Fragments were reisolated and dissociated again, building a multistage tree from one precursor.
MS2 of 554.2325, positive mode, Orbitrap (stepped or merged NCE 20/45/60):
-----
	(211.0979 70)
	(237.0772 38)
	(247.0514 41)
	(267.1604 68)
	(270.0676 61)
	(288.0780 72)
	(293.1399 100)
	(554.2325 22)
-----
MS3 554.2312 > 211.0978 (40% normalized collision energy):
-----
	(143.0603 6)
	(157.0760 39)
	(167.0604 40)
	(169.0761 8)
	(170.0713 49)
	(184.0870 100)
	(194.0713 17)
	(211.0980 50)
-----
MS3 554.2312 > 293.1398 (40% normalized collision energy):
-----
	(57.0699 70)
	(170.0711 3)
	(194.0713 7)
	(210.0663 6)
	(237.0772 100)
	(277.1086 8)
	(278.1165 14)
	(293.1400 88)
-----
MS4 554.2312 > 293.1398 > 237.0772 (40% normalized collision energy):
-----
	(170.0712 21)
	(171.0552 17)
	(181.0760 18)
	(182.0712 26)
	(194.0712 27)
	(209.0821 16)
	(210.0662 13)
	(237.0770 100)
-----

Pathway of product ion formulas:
C30H29FN7O3+ -(C18H18FN3O3)-> C12H11N4+
C30H29FN7O3+ -(C13H12FN3O2)-> C17H17N4O+ -(C4H8)-> C13H9N4O+
ADDUCT: [M+H]+
FORMULA: C30H28FN7O3
CLASS: Organic oxygen compounds > Organooxygen compounds > Ethers
SMILES: c1c(-n2nc(C(C)(C)C)cc2NC(=O)Nc2ccc(Oc3ccnc(C(=O)NC)c3)cc2F)ccc2ncccc12
NAME: Rebastinib
